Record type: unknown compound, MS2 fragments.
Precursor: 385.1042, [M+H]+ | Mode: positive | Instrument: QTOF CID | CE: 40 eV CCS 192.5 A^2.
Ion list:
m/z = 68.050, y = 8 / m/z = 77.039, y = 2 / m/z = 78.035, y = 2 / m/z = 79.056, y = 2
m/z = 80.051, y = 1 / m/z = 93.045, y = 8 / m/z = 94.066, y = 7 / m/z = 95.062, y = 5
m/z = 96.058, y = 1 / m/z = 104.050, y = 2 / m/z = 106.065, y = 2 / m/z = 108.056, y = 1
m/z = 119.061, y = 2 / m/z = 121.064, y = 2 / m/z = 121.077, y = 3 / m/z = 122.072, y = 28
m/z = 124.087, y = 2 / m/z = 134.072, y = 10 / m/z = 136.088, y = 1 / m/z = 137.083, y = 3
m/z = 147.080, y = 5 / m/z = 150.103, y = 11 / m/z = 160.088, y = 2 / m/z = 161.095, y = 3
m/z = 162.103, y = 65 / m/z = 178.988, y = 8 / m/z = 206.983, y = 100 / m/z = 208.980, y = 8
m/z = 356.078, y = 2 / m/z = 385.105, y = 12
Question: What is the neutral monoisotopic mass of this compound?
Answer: 384.0965
Question: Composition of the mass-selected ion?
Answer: C17H17ClF3N4O+
Question: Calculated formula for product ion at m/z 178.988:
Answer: C7H3ClF3+
Question: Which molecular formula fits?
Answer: C17H16ClF3N4O
Question: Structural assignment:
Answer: O=C(NCc1nnc(C2CC2)n1C1CC1)c1cc(Cl)cc(C(F)(F)F)c1
